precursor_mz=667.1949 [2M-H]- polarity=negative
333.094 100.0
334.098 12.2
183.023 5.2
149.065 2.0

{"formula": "C13H22N2O4S2", "smiles": "CC(C)(C)CCS(=O)(=O)NCc1cccc(S(N)(=O)=O)c1", "instrument": "Bruker timsTOF Pro 2", "collision_energy": "stepped 20/40/60 eV", "ccs": "251.7"}
